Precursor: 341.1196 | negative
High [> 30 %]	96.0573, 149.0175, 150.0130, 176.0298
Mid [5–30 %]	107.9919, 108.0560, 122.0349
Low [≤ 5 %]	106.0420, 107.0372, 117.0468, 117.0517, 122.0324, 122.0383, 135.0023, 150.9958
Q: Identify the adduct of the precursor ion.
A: [M-H]-
Q: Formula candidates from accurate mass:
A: C16H18N6OS (+1.7 ppm), C15H29Cl2O2P (-3.9 ppm), C10H20ClF5N4O (+6.7 ppm), C13H24FO7P (+7.3 ppm); 71 CHNOPSFCl formulas within 10 ppm
Q: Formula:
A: C16H18N6OS
Q: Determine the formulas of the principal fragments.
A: 176.0298 C8H6N3S-; 150.0130 C6H4N3S-; 149.0175 C7H5N2S-; 108.0560 C5H6N3-; 96.0573 C4H6N3-
Q: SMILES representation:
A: Cc1cc(NC(=O)C2CCCN(c3ncnc4sccc34)C2)[nH]n1
Q: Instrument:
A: Bruker timsTOF Pro 2
Q: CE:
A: 60 eV
Q: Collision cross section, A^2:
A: 183.1
